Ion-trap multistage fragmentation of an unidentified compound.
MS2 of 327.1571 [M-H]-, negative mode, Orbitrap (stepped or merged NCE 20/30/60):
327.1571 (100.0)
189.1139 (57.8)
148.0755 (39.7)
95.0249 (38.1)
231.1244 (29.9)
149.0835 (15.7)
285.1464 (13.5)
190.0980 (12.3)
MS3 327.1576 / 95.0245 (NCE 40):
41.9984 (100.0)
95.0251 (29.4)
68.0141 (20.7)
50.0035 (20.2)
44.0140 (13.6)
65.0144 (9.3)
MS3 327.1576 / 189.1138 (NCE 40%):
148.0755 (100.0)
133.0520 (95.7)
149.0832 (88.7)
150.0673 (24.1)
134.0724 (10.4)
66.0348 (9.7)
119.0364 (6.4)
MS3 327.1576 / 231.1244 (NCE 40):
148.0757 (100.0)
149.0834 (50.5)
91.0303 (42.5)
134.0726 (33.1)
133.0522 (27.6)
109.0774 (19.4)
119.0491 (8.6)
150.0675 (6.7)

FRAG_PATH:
C16H19N6O2-, minus C12H16N4O gives C4H3N2O-
C16H19N6O2-, minus C6H6N2O2 gives C10H13N4-
C16H19N6O2-, minus C4H4N2O gives C12H15N4O-
Candidate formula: C16H20N6O2. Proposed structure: CC(=O)N1CC(C(=O)Nc2cc(C(C)C)nn2-c2ncccn2)C1.
